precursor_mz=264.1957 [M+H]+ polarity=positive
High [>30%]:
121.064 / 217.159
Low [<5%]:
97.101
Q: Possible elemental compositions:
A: C16H25NO2 (-0.4 ppm), C11H26ClN5 (+2.8 ppm), C13H26FNO3 (-4.7 ppm); 4 CHNOPSFCl formulas within 5 ppm
Q: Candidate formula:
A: C16H25NO2
Q: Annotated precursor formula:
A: C16H26NO2+
Q: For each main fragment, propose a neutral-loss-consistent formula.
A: 217.159 C15H21O+, 121.064 C8H9O+
Q: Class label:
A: Benzenoids / Phenol ethers
Q: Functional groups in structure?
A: alcohol, primary amine, benzene ring
Q: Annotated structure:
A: NCCC(O)c1cccc(OCC2CCCCC2)c1
Q: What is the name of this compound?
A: Emixustat
Q: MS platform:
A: Orbitrap ID-X
Q: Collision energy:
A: NCE 20%
